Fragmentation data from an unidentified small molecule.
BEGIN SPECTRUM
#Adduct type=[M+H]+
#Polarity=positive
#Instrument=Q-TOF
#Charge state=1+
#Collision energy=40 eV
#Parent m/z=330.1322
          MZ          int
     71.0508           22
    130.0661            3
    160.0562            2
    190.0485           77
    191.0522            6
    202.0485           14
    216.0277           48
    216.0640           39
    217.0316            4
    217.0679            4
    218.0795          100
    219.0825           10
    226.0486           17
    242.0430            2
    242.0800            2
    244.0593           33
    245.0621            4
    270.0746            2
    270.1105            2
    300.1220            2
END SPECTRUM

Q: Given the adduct [M+H]+, what is the neutral mass? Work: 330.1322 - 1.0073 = 329.1249 Da.
Of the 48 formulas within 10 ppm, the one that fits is C16H18F3NO3 (+3.2 ppm, RDBE 7).
MS2 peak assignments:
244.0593 C11H9F3NO2+, loss of C5H10O
226.0486 C11H7F3NO+, loss of C5H12O2
218.0795 C10H11F3NO+, loss of C6H8O2
216.0640 C10H9F3NO+, loss of C6H10O2
216.0277 C9H5F3NO2+, loss of C7H14O
190.0485 C8H7F3NO+, loss of C8H12O2
71.0508 C4H7O+, loss of C12H12F3NO2
Everything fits O1CCCC1CC(=O)N1CCCc2cc(OC(F)(F)F)ccc21, a C16H18F3NO3 molecule.
Other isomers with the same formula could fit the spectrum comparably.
